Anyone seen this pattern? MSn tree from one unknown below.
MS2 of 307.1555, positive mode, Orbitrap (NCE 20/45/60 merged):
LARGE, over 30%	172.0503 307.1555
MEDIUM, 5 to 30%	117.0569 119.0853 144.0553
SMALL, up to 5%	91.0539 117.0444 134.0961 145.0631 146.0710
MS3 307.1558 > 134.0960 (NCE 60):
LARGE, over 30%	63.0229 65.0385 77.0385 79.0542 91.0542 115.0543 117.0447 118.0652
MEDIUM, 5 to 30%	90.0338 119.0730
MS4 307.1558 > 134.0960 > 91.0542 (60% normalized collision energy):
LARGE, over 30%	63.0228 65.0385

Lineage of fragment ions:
C18H19N4O+ -(C9H7N3O)-> C9H12N+ -(C2H5N)-> C7H7+
{"adduct": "[M+H]+", "formula": "C18H18N4O", "smiles": "Cc1cc(C)c(NC(=O)c2ccc(-n3cccn3)nc2)c(C)c1"}
